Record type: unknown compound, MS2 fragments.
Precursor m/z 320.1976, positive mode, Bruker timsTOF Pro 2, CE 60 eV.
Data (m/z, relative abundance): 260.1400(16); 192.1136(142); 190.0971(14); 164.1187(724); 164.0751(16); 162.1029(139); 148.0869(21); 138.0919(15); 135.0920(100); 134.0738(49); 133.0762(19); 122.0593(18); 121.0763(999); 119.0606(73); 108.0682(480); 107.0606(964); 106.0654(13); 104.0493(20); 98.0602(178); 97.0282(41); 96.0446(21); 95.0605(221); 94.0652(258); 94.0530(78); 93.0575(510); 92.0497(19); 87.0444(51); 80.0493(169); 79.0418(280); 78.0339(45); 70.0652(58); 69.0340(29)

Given [M+H]+, one obtains M = 320.1976 - 1.0073 = 319.1903 Da.
Formula: C17H25N3O3, +2.3 ppm, RDBE 7 (one of 17 candidates at 10 ppm).
How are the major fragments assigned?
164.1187 C9H14N3+, loss of C8H12O3
121.0763 C7H9N2+, loss of C10H17NO3
108.0682 C6H8N2+, loss of C11H18NO3
107.0606 C6H7N2+, loss of C11H19NO3
93.0575 C6H7N+, loss of C11H19N2O3
Annotation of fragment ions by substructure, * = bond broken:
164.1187 *N1CCN(c2ccncc2)CC1
The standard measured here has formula C17H25N3O3 and structure CC(C)OC1(C(=O)N2CCN(c3ccncc3)CC2)CCOC1.
